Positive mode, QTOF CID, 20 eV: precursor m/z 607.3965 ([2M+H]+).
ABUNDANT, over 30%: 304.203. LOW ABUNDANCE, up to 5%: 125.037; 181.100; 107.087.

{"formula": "C17H25N3O2", "smiles": "CC(C)Cn1[nH]c(CC(=O)NC2C3C4CCC(C4)C23)cc1=O"}
